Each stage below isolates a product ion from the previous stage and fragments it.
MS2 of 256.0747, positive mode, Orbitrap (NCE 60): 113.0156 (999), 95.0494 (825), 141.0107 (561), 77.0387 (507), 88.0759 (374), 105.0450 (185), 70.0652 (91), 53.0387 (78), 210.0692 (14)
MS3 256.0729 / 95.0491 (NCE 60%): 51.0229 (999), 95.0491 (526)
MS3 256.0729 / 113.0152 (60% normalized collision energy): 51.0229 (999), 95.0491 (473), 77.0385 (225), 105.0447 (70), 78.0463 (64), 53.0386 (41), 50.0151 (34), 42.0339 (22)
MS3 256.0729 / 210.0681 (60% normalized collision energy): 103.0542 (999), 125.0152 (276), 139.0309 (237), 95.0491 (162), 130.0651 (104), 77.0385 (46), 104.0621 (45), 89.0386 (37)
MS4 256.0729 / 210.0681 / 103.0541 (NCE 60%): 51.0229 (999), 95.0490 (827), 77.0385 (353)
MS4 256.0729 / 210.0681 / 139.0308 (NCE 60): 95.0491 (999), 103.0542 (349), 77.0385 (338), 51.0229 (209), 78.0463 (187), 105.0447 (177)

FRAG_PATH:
C12H15ClNO3+, minus C6H9NO3 gives C6H6Cl+
C12H15ClNO3+, minus CH2O2 gives C11H13ClNO+
ADDUCT: [M+H]+
FORMULA: C12H14ClNO3
SMILES: O=C(O)C(c1ccc(Cl)cc1)N1CCOCC1
NAME: (4-Chloro-phenyl)-morpholin-4-yl-acetic acid
